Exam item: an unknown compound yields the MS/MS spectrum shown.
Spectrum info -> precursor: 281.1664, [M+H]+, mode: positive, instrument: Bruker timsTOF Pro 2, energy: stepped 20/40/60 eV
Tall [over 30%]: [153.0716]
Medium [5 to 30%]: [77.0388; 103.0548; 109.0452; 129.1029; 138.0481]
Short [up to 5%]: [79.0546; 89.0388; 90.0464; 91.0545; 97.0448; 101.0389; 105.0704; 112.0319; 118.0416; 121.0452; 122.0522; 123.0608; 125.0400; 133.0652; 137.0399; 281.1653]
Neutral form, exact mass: 280.1587. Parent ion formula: C15H22FN2O2+. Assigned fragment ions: 153.0716 C9H10FO+; 138.0481 C8H7FO+; 129.1029 C6H13N2O+. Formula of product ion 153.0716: C9H10FO+. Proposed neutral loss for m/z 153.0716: C6H12N2O. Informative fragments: 109.0452 = fluorobenzyl; 91.0545 = benzyl/tropylium; 77.0388 = phenyl. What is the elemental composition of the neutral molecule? C15H21FN2O2. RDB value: 6. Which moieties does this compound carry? methoxy; urea; benzene ring; aryl fluoride. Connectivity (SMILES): C1(NC(=O)NC(C)c2ccc(OC)c(F)c2)CCCC1.
